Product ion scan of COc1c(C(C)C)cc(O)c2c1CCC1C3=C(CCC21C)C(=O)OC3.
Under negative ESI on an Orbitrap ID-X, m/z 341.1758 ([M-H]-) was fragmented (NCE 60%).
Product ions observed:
187.077/2 = C12H11O2-
201.092/2 = C13H13O2-
203.108/13 = C13H15O2-
252.116/2 = C17H16O2-
267.067/3
267.139/14 = C18H19O2-
268.074/58 = C16H12O4-
282.163/5 = C19H22O2-
283.134/2 = C18H19O3-
310.121/2 = C19H18O4-
311.129/76 = C19H19O4-
326.152/100 = C20H22O4-
